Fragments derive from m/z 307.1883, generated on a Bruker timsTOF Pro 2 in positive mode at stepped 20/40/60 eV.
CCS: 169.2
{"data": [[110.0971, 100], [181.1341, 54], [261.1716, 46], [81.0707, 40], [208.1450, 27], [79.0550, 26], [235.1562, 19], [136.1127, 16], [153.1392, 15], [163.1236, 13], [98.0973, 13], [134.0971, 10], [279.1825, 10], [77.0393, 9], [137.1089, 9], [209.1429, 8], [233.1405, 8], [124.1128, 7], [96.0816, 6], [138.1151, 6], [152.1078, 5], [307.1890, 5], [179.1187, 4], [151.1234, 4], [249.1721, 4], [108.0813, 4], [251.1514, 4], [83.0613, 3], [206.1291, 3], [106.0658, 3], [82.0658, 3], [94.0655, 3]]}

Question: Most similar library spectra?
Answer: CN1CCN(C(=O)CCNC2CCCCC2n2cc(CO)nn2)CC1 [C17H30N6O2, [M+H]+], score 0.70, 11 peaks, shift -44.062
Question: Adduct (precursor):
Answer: [M+H]+
Question: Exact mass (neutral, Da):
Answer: 306.1804
Question: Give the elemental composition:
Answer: C14H22N6O2
Question: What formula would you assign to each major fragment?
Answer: 208.1450 C11H18N3O+, 181.1341 C10H17N2O+, 110.0971 C7H12N+, 81.0707 C6H9+, 79.0550 C6H7+
Question: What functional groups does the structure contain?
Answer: alcohol, secondary amine
Question: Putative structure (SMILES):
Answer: C1(n2cc(CO)nn2)CCCCC1NCc1nc(CC)no1
